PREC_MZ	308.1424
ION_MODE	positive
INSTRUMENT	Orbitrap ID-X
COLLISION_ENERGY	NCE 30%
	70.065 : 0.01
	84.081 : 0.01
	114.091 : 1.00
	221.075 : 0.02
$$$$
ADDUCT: [M+H]+
FORMULA: C15H21N3O2S
FRAGMENTS: 114.091 C6H12NO+
CLASS: Organoheterocyclic compounds / Benzimidazoles
GROUPS: tertiary amine; thioether; benzene ring; morpholine; imidazole
SMILES: CCOc1ccc2nc(SCCN3CCOCC3)[nH]c2c1
NAME: Fabomotizole
